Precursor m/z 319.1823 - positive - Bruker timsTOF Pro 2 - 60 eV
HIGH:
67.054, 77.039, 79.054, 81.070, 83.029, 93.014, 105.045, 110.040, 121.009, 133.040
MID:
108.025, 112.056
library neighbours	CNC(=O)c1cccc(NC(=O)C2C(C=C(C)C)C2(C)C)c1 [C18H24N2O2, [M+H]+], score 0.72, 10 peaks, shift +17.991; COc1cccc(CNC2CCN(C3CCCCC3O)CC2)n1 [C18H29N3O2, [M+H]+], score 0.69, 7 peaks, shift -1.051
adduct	[M+H]+
candidate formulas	C11H23FN8S (-0.1 ppm), C18H23FN2O2 (+2.1 ppm), C8H24F2N8OS (-3.6 ppm), C15H27ClF4 (+4.0 ppm); 24 CHNOPSFCl formulas within 10 ppm
formula	C18H23FN2O2
fragments	133.040 C7H5N2O+, 121.009 C7H2FO+, 110.040 C6H5FN+, 105.045 C6H5N2+, 93.014 C6H2F+, 81.070 C6H9+, 79.054 C6H7+, 67.054 C5H7+
smiles	NC(=O)c1cc(NC(=O)CC(C2CCC2)C2CCC2)ccc1F
